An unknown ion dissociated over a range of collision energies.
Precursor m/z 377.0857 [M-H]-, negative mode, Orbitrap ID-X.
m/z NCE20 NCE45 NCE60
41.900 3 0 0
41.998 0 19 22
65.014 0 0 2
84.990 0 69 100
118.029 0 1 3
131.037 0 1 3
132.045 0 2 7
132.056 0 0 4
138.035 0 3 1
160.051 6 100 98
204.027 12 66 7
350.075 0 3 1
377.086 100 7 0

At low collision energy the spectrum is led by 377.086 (C17H12F3N4O3-); at high energy, 84.990 (CF3O-) takes over.
{"fragments": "160.051 C8H6N3O-, 84.990 CF3O-, 41.998 CNO-", "formula": "C17H13F3N4O3", "name": "7-[3-(trifluoromethoxy)benzoyl]-5,6,7,8-tetrahydropyrazolo[1,5-a]pyrido[4,3-d]pyrimidin-9(1H)-one", "smiles": "c12cc[nH]n1c(=O)c1c(n2)CCN(C(=O)c2cccc(OC(F)(F)F)c2)C1"}
